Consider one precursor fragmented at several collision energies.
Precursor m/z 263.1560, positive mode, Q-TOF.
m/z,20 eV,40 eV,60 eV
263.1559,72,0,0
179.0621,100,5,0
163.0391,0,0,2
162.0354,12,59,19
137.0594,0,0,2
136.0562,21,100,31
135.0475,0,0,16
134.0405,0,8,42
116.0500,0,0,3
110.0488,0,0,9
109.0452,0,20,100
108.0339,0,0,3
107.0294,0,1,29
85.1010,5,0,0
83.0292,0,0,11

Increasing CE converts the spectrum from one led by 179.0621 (C9H8FN2O+) to one led by 109.0452 (C7H6F+).
Which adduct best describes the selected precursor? [M+H]+
MS2 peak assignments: 179.0621 C9H8FN2O+, 162.0354 C9H5FNO+, 136.0562 C8H7FN+, 134.0405 C8H5FN+, 109.0452 C7H6F+
Candidate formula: C15H19FN2O
Structural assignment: CC(NC(=O)c1c[nH]c2cc(F)ccc12)C(C)(C)C
